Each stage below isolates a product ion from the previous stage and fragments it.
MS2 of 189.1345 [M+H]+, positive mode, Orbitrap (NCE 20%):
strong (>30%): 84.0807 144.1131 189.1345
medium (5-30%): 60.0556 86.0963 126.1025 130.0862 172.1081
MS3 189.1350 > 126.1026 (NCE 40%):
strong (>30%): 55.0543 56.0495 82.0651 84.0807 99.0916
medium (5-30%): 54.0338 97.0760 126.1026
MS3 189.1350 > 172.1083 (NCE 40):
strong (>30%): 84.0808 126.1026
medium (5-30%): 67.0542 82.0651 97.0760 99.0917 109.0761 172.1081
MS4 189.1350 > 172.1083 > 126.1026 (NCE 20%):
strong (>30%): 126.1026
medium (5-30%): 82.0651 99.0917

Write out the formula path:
C7H17N4O2+ -(CH5NO2)-> C6H12N3+
C7H17N4O2+ -(H3N)-> C7H14N3O2+ -(CH2O2)-> C6H12N3+
{"formula": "C7H16N4O2", "np_class": "Amino acids and Peptides > Small peptides", "smiles": "C(N)(CCCCN=C(N)N)C(=O)O", "name": "L-Homoarginine"}
